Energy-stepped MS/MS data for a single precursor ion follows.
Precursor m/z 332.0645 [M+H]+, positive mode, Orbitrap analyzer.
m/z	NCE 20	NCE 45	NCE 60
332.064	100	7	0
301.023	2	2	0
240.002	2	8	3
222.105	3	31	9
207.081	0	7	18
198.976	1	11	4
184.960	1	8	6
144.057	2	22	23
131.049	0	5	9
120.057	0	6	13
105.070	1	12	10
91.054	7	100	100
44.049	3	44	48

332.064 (C17H19BrNO+) is most intense at low collision energy but is overtaken by 91.054 (C7H7+) at high collision energy.
Annotate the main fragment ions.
222.105 C16H14O+, 207.081 C15H11O+, 198.976 C8H8BrO+, 144.057 C10H8O+, 120.057 C8H8O+, 105.070 C8H9+, 91.054 C7H7+, 44.049 C2H6N+
Empirical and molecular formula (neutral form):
C17H18BrNO
Into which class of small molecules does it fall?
Organoheterocyclic compounds > Benzazepines
Candidate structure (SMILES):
CN1CCc2cc(Br)c(O)cc2C(c2ccccc2)C1
